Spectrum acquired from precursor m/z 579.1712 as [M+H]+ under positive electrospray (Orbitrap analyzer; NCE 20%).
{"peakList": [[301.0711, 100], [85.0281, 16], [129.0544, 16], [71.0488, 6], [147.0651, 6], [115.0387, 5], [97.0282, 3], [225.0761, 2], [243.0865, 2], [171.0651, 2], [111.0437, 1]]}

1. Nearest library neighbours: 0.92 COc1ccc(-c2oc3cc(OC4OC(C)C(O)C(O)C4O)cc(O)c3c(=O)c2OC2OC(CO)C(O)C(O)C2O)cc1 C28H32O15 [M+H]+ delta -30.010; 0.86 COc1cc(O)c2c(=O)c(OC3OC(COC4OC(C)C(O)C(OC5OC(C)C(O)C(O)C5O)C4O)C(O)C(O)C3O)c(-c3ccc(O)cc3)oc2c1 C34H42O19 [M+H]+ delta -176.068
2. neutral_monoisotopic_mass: 578.1636
3. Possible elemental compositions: C27H30O14 (+0.6 ppm), C32H27ClN6OS (-2.8 ppm), C20H26F4N10O2S2 (+3.7 ppm), C22H36F2O11S2 (-4.8 ppm); 396 CHNOPSFCl formulas within 5 ppm
4. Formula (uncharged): C27H30O14
5. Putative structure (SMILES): COc1cc(O)c2c(=O)c(OC3OC(CO)C(O)C3OC3OC(C)C(O)C(O)C3O)c(-c3ccc(O)cc3)oc2c1
